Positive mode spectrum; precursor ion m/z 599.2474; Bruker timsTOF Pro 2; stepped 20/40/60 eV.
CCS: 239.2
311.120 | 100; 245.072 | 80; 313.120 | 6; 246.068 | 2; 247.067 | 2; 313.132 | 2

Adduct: [2M+Na]+
Formula: C16H20N2OS
Fragments: 245.072 C11H14N2NaOS+
Smiles: O=C(NC1(c2nccs2)CCCC1)C1CC2C=CC1C2
